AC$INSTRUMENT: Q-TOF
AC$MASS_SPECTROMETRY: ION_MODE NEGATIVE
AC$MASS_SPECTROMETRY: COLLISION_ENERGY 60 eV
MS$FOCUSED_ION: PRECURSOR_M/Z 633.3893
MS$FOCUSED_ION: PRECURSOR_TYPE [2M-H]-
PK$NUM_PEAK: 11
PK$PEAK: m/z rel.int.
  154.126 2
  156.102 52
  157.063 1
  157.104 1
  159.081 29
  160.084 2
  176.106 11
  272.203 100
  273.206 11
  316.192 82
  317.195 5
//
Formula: C19H27NO3
Fragments: 316.192 C19H26NO3-; 272.203 C18H26NO-; 156.102 C8H14NO2-
Groups: carboxylic acid, amide, benzene ring
Smiles: Cc1ccc(CCC(=O)N2CCCC(CC(=O)O)CC2)c(C)c1
